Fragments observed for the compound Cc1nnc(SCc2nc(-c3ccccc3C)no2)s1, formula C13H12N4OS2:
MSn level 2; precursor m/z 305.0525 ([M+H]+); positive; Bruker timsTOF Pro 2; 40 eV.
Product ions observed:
# > 30 %
69.0448	97.0400	116.0502	172.9807	172.9858
# 5–30 %
101.0171 [C3H5N2S+]	106.0683	133.0768 [C8H9N2+]	144.9908 [C4H5N2S2+]	174.9803
# ≤ 5 %
89.0380 [C7H5+]	99.0015 [C3H3N2S+]	105.0552	150.0346	165.0472 [C8H9N2S+]
